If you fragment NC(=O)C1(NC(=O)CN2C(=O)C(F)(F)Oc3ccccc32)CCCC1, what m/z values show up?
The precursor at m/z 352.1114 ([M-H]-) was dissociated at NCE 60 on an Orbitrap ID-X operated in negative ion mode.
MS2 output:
41.9981:168[CNO-] 102.0344:107[C7H4N-] 118.0293:255[C7H4NO-] 120.0449:53[C7H6NO-] 134.0242:999[C7H4NO2-] 148.0398:38[C8H6NO2-] 153.0663:139[C7H9N2O2-] 184.0208:309
